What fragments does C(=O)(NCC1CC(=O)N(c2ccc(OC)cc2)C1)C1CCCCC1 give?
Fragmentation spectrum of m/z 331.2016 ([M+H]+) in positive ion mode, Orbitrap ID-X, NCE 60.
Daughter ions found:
+++ [over 30%]: m/z 83.0850 [C6H11+] / 55.0539 [C4H7+] / 123.0674 [C7H9NO+] / 98.0596 [C5H8NO+]
++ [5 to 30%]: m/z 204.1019 [C12H14NO2+] / 221.1286 [C12H17N2O2+] / 136.0752 [C8H10NO+] / 124.0752 [C7H10NO+] / 174.0913 [C11H12NO+] / 108.0439 [C6H6NO+]
+ [up to 5%]: m/z 122.0595 [C7H8NO+] / 162.0547 [C9H8NO2+] / 176.1067 [C11H14NO+] / 160.0754 [C10H10NO+] / 161.0829 [C10H11NO+]
